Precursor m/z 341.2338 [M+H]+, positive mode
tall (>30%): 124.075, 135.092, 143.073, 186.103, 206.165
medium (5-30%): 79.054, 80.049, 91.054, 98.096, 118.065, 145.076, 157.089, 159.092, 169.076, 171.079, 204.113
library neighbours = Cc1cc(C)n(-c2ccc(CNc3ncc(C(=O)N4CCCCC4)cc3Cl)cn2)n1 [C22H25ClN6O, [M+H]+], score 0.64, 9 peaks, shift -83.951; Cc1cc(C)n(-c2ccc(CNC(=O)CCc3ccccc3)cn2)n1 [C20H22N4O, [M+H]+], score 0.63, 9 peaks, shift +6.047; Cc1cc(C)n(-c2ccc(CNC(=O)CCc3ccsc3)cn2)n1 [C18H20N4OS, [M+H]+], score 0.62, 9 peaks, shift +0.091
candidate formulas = C20H28N4O (+0.6 ppm), C10H26F2N10O (+1.8 ppm), C12H32N6O3S (+2.5 ppm); 12 CHNOPSFCl formulas within 5 ppm
formula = C20H28N4O
fragments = 186.103 C11H12N3+, 143.073 C10H9N+, 135.092 C8H11N2+
smiles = c1cc(-n2nc(C)cc2C)ncc1CNC1CCCC12CCOCC2
instrument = Orbitrap ID-X
collision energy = 60% (normalized)
